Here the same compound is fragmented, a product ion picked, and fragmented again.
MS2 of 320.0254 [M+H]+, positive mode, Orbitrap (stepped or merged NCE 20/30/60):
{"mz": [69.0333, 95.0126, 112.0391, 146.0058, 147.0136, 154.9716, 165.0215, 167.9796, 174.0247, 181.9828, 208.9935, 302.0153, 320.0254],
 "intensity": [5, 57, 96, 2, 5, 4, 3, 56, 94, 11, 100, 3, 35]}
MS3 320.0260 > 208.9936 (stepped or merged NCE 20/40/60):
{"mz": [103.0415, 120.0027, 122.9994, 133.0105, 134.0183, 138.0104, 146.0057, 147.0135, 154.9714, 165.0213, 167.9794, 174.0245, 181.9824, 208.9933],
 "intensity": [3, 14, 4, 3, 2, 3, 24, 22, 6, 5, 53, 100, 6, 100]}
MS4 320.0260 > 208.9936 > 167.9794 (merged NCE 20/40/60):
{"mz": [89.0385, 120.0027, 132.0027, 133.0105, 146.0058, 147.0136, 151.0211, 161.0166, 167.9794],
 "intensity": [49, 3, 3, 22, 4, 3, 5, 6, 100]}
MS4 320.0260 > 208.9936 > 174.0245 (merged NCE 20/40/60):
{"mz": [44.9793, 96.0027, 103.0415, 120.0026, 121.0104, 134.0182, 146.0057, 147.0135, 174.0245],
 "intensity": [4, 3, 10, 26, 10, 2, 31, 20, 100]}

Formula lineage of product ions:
C14H11ClN3O2S+ -(C5H5NO2)-> C9H6ClN2S+ -(CHN2)-> C8H5ClS+
C14H11ClN3O2S+ -(C5H5NO2)-> C9H6ClN2S+ -(Cl)-> C9H6N2S+
1. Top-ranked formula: C14H10ClN3O2S
2. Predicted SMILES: O=C(NNc1nc(-c2ccc(Cl)cc2)cs1)c1ccco1
3. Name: N'-[4-(4-chlorophenyl)-1,3-thiazol-2-yl]-2-furohydrazide
